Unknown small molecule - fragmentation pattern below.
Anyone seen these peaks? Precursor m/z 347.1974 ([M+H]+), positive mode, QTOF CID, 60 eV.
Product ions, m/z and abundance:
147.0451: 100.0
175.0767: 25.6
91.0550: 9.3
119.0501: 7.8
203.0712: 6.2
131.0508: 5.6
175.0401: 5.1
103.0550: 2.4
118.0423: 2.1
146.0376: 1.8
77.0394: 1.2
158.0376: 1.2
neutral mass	346.1893
formula	C19H26N2O4
rdbe	8
smiles	C(NC(=O)C1=Cc2cc(OCC)ccc2OC1)C(C)N1CCOCC1
